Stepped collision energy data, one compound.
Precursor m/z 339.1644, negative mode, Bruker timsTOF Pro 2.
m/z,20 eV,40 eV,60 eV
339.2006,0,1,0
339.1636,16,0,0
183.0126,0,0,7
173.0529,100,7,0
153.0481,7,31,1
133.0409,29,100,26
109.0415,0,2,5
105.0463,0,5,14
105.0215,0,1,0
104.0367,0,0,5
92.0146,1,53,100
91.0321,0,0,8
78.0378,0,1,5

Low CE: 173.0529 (C7H7F2N2O-) most intense. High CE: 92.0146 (C5H2NO-) most intense.
Give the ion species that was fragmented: [M-H]-
What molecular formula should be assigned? C16H22F2N4O2
Candidate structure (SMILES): O=C(Nc1cccc(OCC(F)F)n1)NC1CCN(C2CC2)CC1
